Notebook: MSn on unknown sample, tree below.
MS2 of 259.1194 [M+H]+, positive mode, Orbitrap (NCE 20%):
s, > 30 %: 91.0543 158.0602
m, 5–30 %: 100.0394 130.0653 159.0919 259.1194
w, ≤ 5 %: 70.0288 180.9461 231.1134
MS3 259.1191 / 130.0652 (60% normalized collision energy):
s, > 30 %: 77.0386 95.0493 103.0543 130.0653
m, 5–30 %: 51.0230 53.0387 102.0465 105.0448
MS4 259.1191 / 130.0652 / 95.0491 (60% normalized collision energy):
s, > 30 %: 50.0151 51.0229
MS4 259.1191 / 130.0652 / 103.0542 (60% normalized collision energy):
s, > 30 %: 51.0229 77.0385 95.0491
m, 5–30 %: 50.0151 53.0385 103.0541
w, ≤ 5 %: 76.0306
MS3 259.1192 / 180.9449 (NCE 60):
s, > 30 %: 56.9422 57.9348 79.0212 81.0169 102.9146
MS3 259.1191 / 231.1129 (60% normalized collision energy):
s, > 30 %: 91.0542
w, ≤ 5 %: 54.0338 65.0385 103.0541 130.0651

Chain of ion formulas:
C13H15N4O2+, minus N2 gives C13H15N2O2+
- What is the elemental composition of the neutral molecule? C13H14N4O2
- Any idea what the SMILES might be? n1nc(C(=O)N2CC(O)C2)cn1Cc1ccccc1
